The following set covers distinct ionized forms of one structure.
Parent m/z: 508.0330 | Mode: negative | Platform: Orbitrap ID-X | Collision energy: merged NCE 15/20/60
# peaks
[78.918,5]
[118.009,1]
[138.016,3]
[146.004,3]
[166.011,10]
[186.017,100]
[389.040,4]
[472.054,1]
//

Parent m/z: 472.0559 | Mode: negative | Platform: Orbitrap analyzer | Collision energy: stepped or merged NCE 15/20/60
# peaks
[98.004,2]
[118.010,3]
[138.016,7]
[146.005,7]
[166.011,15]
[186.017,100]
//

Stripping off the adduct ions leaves 473.0636 from 508.0330 as [M+Cl]-, 473.0632 from 472.0559 as [M-H]-.
1. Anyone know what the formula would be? C20H13F6N3O2S
2. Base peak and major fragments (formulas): from the [M-H]- precursor, 186.017 C8H3F3NO-; 166.011 C8H2F2NO-; 146.005 C8HFNO-; 138.016 C7H2F2N-
3. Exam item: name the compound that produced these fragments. Monepantel
4. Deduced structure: CC(C#N)(COc1cc(C#N)ccc1C(F)(F)F)NC(=O)c1ccc(SC(F)(F)F)cc1
